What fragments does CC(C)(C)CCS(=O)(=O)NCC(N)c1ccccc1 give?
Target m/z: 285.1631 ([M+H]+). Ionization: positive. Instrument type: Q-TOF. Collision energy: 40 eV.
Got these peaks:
91.0545 0.12
93.0704 0.06
103.0550 0.25
117.0591 0.02
118.0659 0.30
119.0738 0.22
120.0816 1.00
CCS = 176.6
